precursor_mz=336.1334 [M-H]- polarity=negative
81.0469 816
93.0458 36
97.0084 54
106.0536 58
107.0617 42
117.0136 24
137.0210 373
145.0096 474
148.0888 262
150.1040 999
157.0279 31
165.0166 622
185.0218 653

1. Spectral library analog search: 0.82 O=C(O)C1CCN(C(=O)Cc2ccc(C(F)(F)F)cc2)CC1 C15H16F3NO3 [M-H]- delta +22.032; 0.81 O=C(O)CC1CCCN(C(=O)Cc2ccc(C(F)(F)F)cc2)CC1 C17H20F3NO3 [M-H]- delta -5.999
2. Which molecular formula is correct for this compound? C17H18F3N3O
3. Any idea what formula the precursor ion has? C17H17F3N3O-
4. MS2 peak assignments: 185.0218 C9H4F3O-; 165.0166 C9H3F2O-; 150.1040 C8H12N3-
5. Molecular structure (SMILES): O=C(Cc1ccc(C(F)(F)F)cc1)N1CCCC(c2ccn[nH]2)C1
6. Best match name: 1-[3-(1H-pyrazol-5-yl)piperidin-1-yl]-2-[4-(trifluoromethyl)phenyl]ethan-1-one
7. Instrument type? Bruker timsTOF Pro 2
8. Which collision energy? 60 eV
9. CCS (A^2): 177.4
